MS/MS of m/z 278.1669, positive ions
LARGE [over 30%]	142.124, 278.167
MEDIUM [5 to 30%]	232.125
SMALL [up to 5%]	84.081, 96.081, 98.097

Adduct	[M+H]+
Neutral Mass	277.1590
Candidate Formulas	C12H21F2N3O2 (-2.0 ppm), C15H20FN3O (+2.1 ppm), C14H25ClFNO (-4.5 ppm), C15H23N3S (-5.9 ppm), C10H20F5N3 (+6.8 ppm); 10 CHNOPSFCl formulas within 10 ppm
Formula	C15H20FN3O
Smiles	c12cccc(F)c1nc(CN1CCCC(OCC)C1)[nH]2
Instrument	Bruker timsTOF Pro 2
Collision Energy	20 eV
Ccs	162.8
